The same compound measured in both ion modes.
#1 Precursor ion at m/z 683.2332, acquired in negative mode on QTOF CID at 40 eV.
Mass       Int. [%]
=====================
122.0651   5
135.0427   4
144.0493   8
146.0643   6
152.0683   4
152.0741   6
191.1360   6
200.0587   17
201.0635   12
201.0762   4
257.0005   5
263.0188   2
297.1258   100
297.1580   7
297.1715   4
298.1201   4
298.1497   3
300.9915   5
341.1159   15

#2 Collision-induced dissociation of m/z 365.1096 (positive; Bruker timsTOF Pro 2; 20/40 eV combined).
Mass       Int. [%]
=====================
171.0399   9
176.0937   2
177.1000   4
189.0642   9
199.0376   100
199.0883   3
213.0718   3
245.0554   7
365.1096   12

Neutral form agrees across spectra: 342.1202 from 683.2332 as [2M-H]-; 342.1204 from 365.1096 as [M+Na]+.
1. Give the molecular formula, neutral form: C18H18N2O5
2. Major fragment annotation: from the [2M-H]- precursor, 341.1159 C18H17N2O5-, 297.1258 C17H17N2O3-
3. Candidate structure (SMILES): O=C(NC(C(=O)O)c1ccc2c(c1)CCO2)c1noc2c1CCCC2
